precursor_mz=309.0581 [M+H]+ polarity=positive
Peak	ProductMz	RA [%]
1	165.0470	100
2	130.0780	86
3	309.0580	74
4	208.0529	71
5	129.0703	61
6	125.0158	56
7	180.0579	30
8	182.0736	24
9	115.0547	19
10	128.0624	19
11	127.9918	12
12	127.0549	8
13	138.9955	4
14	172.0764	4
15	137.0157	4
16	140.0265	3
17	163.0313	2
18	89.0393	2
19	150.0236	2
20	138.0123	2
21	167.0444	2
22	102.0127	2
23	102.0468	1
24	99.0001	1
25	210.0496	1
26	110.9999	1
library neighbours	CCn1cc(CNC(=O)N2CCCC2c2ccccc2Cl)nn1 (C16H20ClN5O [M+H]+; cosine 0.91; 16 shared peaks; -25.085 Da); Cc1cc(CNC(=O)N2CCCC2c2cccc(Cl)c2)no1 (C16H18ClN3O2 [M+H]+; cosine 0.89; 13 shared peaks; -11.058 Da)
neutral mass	308.0499
formula	C13H13ClN4OS
smiles	O=C(Nc1cnns1)N1CCCC1c1ccccc1Cl
name	2-(2-chlorophenyl)-N-(1,2,3-thiadiazol-5-yl)pyrrolidine-1-carboxamide
instrument	Bruker timsTOF Pro 2
collision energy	20/40/60 eV combined
ccs	165.8
